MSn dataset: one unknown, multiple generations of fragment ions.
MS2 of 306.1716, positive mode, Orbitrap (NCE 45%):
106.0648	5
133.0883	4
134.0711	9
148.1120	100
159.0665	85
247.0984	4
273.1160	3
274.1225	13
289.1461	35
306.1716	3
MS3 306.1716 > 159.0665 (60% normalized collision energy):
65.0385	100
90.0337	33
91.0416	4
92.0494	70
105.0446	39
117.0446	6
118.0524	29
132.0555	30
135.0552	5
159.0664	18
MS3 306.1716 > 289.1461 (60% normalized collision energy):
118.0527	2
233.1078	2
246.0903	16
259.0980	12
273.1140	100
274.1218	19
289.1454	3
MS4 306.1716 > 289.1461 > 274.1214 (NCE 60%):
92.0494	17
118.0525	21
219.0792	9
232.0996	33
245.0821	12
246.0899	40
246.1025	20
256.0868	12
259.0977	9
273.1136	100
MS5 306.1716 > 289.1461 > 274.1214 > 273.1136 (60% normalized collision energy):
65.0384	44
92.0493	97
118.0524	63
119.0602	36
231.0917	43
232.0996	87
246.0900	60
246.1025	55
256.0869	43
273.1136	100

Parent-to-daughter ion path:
C18H20N5+ -(C10H13N)-> C8H7N4+
C18H20N5+ -(H3N)-> C18H17N4+ -(CH3)-> C17H14N4+ -(H)-> C17H13N4+
- How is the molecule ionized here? [M+H]+
- Molecular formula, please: C18H19N5
- Please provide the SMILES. CC(C)c1ccc(C2N=C(N)Nc3nc4ccccc4n32)cc1
